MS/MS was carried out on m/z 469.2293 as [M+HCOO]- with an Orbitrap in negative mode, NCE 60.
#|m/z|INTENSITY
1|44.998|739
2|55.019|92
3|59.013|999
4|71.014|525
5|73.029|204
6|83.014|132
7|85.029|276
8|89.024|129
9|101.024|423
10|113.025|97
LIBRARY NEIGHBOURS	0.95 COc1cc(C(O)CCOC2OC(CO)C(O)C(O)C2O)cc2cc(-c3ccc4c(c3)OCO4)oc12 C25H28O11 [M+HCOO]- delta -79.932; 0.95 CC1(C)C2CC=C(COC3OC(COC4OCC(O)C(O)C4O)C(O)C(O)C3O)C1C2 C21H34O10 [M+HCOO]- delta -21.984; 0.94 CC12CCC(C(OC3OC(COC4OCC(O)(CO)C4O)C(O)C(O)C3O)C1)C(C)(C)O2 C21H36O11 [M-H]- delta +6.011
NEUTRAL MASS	424.2308
CANDIDATE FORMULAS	C21H30F6N2 (-0.5 ppm), C19H36O10 (+0.6 ppm), C19H38FN2O3PS (-3.3 ppm), C16H28N10O4 (+3.8 ppm); 41 CHNOPSFCl formulas within 5 ppm
FORMULA	C19H36O10
PRECURSOR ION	C20H37O12-
NP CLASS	Fatty acids > Fatty acyl glycosides > Fatty acyl glycosides of mono- and disaccharides
GROUPS	alcohol; glycoside; long alkyl chain
SMILES	CCCCCCCCOC1OC(COC2OCC(O)C(O)C2O)C(O)C(O)C1O
NAME	(2R,3R,4S,5S,6R)-2-octoxy-6-[[(2S,3R,4S,5R)-3,4,5-trihydroxyoxan-2-yl]oxymethyl]oxane-3,4,5-triol
MAIN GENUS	Rhodiola
